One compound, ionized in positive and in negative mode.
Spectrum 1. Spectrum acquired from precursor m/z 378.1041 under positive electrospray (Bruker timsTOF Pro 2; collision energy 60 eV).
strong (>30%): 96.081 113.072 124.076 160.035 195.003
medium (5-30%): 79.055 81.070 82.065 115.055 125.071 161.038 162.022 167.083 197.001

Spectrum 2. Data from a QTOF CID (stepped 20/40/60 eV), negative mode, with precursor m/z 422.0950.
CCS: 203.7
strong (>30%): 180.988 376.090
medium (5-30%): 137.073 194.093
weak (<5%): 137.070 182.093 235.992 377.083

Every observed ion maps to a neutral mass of 377.0968 from 378.1041 as [M+H]+, 377.0968 from 422.0950 as [M+HCOO]-.
{"formula": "C18H20ClN3O2S", "fragments": "from the [M+H]+ precursor, 195.003 C10H8ClS+, 160.035 C10H8S+, 124.076 C7H10NO+, 113.072 C5H9N2O+, 96.081 C6H10N+", "smiles": "Cc1c(CNC(=O)N2CCC3(CNC(=O)C3)C2)sc2ccc(Cl)cc12"}
